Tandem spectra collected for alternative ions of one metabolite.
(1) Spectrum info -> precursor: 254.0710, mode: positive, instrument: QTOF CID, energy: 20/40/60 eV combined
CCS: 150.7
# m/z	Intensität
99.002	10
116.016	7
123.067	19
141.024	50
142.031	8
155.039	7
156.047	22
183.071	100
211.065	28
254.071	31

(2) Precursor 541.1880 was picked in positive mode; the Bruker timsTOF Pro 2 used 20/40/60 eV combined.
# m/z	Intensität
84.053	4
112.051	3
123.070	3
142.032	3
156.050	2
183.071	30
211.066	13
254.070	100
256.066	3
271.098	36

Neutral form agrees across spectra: 270.0903 from 254.0710 as [M+H-NH3]+, 270.0904 from 541.1880 as [2M+H]+.
{"formula": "C9H14N6O2S", "fragments": "from the [2M+H]+ precursor, 254.070 C9H12N5O2S+, 211.066 C8H11N4OS+, 183.071 C7H11N4S+", "smiles": "C=CCn1c(N)nnc1SC(C)C(=O)NC(N)=O"}
